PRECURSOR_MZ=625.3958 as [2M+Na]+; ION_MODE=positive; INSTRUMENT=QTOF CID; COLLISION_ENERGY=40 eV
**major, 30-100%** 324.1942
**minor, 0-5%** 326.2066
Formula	C19H27NO2
Precursor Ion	C38H54N2NaO4+
Fragments	324.1942 C19H27NNaO2+
